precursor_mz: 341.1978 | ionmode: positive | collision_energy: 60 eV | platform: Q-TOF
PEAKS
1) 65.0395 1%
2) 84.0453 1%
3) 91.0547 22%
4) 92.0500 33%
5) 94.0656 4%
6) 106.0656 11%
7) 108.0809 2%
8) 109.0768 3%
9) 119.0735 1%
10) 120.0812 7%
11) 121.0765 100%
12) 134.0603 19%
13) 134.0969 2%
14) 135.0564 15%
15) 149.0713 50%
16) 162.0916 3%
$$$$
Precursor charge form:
[M+H]+
Give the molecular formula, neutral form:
C19H24N4O2
Top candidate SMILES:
Cc1ccc(NC(=O)CN(C)CCC(=O)Nc2ccccc2C)nc1
